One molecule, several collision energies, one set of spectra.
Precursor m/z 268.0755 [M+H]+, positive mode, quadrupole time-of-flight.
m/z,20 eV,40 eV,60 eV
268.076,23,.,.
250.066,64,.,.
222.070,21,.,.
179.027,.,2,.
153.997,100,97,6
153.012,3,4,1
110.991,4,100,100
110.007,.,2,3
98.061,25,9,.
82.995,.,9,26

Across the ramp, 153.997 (C6H4NO2S+) is the base peak at the low end and 110.991 (C5H3OS+) at the high end.
fragments: 250.066 C11H12N3O2S+, 222.070 C10H12N3OS+, 153.997 C6H4NO2S+, 110.991 C5H3OS+, 98.061 C5H8NO+, 82.995 C4H3S+
formula: C11H13N3O3S
smiles: CN1CCC(NC(=O)c2ccc(C(N)=O)s2)C1=O
